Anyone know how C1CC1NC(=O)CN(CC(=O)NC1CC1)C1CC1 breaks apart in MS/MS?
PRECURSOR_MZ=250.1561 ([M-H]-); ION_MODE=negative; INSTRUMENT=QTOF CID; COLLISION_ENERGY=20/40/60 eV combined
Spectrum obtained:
82.029 10
96.046 4
98.061 58
110.061 7
125.070 5
151.087 100
193.097 30
250.157 30
